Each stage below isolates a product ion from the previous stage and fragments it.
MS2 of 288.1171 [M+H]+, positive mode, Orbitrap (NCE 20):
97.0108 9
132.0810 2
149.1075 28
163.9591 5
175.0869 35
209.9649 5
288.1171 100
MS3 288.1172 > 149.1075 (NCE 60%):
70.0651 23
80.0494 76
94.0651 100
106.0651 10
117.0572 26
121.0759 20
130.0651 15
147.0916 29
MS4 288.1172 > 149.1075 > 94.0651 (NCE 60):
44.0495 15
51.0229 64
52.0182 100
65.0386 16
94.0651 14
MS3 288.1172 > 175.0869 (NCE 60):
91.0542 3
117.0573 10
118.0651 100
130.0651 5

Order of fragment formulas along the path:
C15H18N3OS+ -(C6H5NOS)-> C9H13N2+ -(C3H5N)-> C6H8N+
C15H18N3OS+ -(C5H7NS)-> C10H11N2O+
FORMULA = C15H17N3OS
SMILES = O=C(NCc1ccsc1)N1CCCC1c1cccnc1
